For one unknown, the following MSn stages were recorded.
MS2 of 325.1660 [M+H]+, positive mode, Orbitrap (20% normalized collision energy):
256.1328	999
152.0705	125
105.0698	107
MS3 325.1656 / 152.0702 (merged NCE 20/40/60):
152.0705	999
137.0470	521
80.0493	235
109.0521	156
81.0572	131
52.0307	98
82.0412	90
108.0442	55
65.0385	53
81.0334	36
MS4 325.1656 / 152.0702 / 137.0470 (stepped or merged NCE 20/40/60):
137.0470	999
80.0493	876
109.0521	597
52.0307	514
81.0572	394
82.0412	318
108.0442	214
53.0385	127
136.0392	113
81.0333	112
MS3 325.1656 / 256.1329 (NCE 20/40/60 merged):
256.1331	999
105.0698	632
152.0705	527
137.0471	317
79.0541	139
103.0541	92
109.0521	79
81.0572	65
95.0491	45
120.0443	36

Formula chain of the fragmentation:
C18H21N4O2+, minus C10H11N3 gives C8H10NO2+, minus CH3 gives C7H7NO2+
C18H21N4O2+, minus C2H3N3 gives C16H18NO2+
1. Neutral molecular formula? C18H20N4O2
2. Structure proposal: COc1cc(CNn2cnnc2)ccc1OCCc1ccccc1
